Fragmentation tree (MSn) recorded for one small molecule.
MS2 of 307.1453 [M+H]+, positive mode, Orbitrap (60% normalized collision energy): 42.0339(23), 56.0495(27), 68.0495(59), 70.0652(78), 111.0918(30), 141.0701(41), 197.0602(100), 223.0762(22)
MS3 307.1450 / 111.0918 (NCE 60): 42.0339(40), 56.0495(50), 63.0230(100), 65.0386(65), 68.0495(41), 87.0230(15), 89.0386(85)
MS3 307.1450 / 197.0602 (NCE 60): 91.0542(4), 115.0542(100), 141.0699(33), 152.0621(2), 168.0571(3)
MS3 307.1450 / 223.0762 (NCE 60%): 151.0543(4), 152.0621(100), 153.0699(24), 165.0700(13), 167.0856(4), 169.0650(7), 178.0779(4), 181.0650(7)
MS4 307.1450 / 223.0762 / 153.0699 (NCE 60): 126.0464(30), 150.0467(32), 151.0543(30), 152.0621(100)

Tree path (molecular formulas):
C19H19N2O2+, minus C6H10N2 gives C13H9O2+
C19H19N2O2+, minus C4H8N2 gives C15H11O2+
Q: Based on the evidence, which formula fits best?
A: C19H18N2O2
Q: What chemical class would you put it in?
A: Diazinanes / Piperazines
Q: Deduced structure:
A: O=c1cc(N2CCNCC2)oc2c(-c3ccccc3)cccc12
